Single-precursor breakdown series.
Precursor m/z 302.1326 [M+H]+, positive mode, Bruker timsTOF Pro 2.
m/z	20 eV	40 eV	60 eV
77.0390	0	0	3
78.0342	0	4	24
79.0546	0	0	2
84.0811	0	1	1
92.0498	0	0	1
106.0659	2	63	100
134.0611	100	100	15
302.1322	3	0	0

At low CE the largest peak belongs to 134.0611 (C8H8NO+); by high CE, 106.0659 (C7H8N+) is largest.
fragments	134.0611 C8H8NO+, 106.0659 C7H8N+, 78.0342 C5H4N+
formula	C16H19N3OS
smiles	O=C(CCc1ccccn1)N1CCCCC1c1nccs1
